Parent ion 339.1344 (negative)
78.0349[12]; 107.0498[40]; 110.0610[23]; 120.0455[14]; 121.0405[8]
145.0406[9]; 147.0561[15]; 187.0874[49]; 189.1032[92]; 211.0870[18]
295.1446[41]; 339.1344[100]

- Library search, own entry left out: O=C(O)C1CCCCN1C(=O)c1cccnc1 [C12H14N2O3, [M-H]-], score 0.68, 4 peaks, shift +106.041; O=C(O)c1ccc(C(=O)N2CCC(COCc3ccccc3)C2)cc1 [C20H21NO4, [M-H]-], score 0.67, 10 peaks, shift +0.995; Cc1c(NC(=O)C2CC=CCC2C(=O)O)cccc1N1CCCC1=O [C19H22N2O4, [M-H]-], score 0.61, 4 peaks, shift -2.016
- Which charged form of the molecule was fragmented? [M-H]-
- Exact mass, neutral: 340.1423
- Candidate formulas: C19H20N2O4 (-1.9 ppm), C13H29N2O2PS2 (+2.6 ppm), C10H19F3N8S (+3.3 ppm), C12H20N8O2S (-3.9 ppm), C12H25FN4O2S2 (+4.1 ppm); 30 CHNOPSFCl formulas within 5 ppm
- Suggest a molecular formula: C19H20N2O4
- Can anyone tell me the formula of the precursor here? C19H19N2O4-
- Assign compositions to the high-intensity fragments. 295.1446 C18H19N2O2-, 189.1032 C11H13N2O-, 187.0874 C11H11N2O-, 147.0561 C8H7N2O-, 120.0455 C7H6NO-, 110.0610 C6H8NO-, 107.0498 C7H7O-, 78.0349 C5H4N-
- Observed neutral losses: CO2 (carbon dioxide) to 295.1446
- Putative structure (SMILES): O=C(O)c1cncc(C(=O)N2CCC(COCc3ccccc3)C2)c1
- Instrument: Orbitrap ID-X, MSn scans merged into one pseudo-MS2
- Energy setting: stepped or merged NCE 20/30/40/60
